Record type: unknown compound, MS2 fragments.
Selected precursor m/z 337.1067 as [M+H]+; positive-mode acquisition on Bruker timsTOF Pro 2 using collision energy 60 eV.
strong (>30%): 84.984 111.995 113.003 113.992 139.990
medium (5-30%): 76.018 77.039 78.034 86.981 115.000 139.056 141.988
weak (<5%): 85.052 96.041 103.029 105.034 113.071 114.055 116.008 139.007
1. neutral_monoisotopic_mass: 336.0989
2. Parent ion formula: C15H18ClN4O3+
3. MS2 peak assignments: 139.990 C6H3ClNO+; 111.995 C5H3ClN+; 76.018 C5H2N+
4. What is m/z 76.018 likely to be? C5H2N+
5. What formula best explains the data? C15H17ClN4O3
6. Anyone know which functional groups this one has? amide, pyridine, morpholine, aryl chloride
7. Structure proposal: C1(c2nnc(C(C)C)o2)CN(C(=O)c2ccncc2Cl)CCO1
8. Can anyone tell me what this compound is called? 4-(3-chloropyridine-4-carbonyl)-2-[5-(propan-2-yl)-1,3,4-oxadiazol-2-yl]morpholine
